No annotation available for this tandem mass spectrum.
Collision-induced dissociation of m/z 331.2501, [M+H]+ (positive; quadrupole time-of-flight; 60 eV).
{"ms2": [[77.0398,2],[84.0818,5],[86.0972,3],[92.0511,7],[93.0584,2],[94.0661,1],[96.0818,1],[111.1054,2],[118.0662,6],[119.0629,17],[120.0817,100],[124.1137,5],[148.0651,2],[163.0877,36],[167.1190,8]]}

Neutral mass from [M+H]+: 331.2501 - 1.0073 = 330.2428 Da.
10 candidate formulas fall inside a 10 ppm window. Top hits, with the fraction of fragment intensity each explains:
C16H31FN4O2 -0.9 ppm, 27%
C19H30N4O +2.6 ppm, 92%
C12H27FN10 +7.3 ppm, 87%
m/z 148.0651 is explained by C19H30N4O as C8H8N2O+; no subformula of C12H27FN10 matches it.
Result: C19H30N4O explains the most MS/MS signal at +2.6 ppm, RDBE 7.
Assigned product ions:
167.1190 C9H15N2O+, loss of C10H16N2
163.0877 C9H11N2O+, loss of C10H20N2
124.1137 C8H14N+, loss of C11H17N3O
120.0817 C8H10N+, loss of C11H21N3O
119.0629 C7H7N2+, loss of C12H24N2O
118.0662 C8H8N+, loss of C11H23N3O
92.0511 C6H6N+, loss of C13H25N3O
86.0972 C5H12N+, loss of C14H19N3O
84.0818 C5H10N+, loss of C14H21N3O; tetrahydropyridinium (piperidine type)
Substructure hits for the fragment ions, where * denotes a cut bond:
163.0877 *C(=O)NC(C)c1cnccc1C
120.0817 *C(C)c1cnccc1C
118.0662 *C(C)c1cnccc1C
92.0511 *c1cnccc1C
Best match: Cc1ccncc1C(C)NC(=O)N1CCC(N2CCCCC2)CC1 [C19H30N4O]
